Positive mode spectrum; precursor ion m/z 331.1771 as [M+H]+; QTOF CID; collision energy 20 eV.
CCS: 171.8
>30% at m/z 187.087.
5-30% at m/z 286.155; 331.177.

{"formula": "C17H22N4O3", "smiles": "COc1ccccc1-n1nccc1CN1CC(OC)CC1C(N)=O"}
